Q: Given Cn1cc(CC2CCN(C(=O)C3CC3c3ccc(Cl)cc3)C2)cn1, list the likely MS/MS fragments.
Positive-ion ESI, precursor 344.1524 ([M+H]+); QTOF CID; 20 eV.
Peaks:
[344.153,100] C19H23ClN3O+
[166.134,92] C9H16N3+
[179.026,17] C10H8ClO+
[192.114,15] C10H14N3O+
[144.057,7]
[164.119,3] C9H14N3+
[149.108,2]
CCS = 180.5
